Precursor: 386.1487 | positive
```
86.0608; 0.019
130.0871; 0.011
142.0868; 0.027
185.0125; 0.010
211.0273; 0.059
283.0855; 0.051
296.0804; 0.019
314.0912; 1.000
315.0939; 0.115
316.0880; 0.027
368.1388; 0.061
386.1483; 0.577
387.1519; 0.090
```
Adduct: [M+H]+. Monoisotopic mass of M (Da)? 385.1404. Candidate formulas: C11H19F4N9S (-1.6 ppm), C17H24ClN3O5 (+2.5 ppm), C15H20F5N3O3 (-2.7 ppm), C18H25ClFN3OS (+6.1 ppm), C18H19N5O5 (+7.3 ppm); 105 CHNOPSFCl formulas within 10 ppm. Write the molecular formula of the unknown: C17H24ClN3O5. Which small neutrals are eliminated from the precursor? H2O (water) to 368.1388. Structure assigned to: 5-chloro-6-(6-{[(dimethylcarbamoyl)methoxy]methyl}-2,2-dimethylmorpholin-4-yl)pyridine-3-carboxylic acid. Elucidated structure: O=C(COCC1CN(c2ncc(C(=O)O)cc2Cl)CC(C)(C)O1)N(C)C. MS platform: Bruker timsTOF Pro 2. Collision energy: 20 eV. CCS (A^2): 186.2.
